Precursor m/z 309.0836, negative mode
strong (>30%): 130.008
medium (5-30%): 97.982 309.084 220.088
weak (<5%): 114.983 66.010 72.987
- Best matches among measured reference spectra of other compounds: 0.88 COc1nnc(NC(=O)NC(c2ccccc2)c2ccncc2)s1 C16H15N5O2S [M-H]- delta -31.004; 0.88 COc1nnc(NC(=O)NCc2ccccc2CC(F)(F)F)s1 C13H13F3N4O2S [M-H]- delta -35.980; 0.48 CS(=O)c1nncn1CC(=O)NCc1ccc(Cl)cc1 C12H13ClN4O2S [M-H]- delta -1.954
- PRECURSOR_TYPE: [M-H]-
- Which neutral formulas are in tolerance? C13H15FN4O2S (+2.9 ppm), C14H16FN2O3P (+8.4 ppm), C10H11FN8O3 (-9.5 ppm); 59 CHNOPSFCl formulas within 10 ppm
- Formula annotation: C13H15FN4O2S
- Give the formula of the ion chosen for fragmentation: C13H14FN4O2S-
- To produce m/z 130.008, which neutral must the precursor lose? C10H10FNO
- Rings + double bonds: 8
- Compound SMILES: COc1nnc(NC(=O)NC(C)(C)c2cccc(F)c2)s1
- Instrument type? Bruker timsTOF Pro 2
- Energy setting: 20 eV
- Collision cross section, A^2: 184.4
